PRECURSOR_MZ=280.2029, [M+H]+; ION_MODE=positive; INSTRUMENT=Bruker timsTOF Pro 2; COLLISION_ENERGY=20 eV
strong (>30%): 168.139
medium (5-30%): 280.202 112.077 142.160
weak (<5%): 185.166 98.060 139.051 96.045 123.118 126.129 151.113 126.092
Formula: C15H25N3O2
Smiles: Cc1ocnc1CNC(=O)N1CCCCC1CC(C)C
